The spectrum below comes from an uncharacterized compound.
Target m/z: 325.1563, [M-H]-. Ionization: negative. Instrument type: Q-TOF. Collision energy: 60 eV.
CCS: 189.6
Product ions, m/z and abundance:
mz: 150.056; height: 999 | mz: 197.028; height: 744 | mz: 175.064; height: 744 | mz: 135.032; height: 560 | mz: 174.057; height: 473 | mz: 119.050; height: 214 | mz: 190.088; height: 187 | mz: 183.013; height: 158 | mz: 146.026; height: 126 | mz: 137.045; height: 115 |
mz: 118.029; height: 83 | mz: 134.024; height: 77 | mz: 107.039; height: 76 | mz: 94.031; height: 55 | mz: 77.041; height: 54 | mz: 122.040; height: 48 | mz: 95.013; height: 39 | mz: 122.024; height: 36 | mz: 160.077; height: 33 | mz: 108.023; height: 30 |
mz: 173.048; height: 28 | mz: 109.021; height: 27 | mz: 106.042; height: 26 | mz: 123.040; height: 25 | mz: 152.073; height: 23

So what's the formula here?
C19H22N2O3
Proposed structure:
COc1cc(OC)cc(N2CCC(NC(=O)c3ccccc3)C2)c1
